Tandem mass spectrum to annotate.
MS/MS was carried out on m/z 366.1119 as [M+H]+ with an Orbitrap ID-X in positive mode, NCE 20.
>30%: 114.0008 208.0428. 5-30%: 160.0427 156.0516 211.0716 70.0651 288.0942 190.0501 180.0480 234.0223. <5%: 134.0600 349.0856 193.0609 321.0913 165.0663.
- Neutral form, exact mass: 365.1045
- Key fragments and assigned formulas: 288.0942 C15H16N2O2S+; 234.0223 C11H8NO3S+; 211.0716 C9H11N2O4+; 208.0428 C10H10NO2S+; 190.0501 C10H8NO3+; 160.0427 C6H10NO2S+; 114.0008 C4H4NOS+; 70.0651 C4H8N+
- Which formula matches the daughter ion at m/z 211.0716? C9H11N2O4+
- The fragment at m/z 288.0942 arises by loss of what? CH4NO3
- Which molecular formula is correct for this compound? C16H19N3O5S
- DBE: 9
- Classification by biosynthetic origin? Amino acids and Peptides > β-lactams > Penicillins
- Structural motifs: carboxylic acid, amide, lactam, phenol, primary amine, thioether, benzene ring
- What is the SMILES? CC1(C)SC2C(NC(=O)C(N)c3ccc(O)cc3)C(=O)N2C1C(=O)O
- What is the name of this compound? amoxicillin
- Has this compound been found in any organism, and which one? Podophyllum peltatum, Arundo donax
